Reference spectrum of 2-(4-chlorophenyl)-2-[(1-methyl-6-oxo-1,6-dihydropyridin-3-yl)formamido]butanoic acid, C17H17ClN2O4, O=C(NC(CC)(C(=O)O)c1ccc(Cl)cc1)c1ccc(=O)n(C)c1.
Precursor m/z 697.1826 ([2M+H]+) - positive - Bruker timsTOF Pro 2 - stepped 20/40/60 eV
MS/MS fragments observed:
# ABUNDANT, above 30% of base peak
349.095 [C17H18ClN2O4+]
# LESS ABUNDANT, 5-30%
136.040 [C7H6NO2+]; 153.066 [C7H9N2O2+]; 303.090 [C16H16ClN2O2+]
